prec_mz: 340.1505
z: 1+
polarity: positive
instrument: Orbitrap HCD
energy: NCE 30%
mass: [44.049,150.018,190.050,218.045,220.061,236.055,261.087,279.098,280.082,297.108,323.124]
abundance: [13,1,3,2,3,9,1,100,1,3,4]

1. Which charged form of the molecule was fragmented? [M+H]+
2. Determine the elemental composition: C15H21N3O6
3. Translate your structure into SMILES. O=C(NCCO)c1cc(C(=O)NCCO)cc(C(=O)NCCO)c1
4. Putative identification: LM 22A4
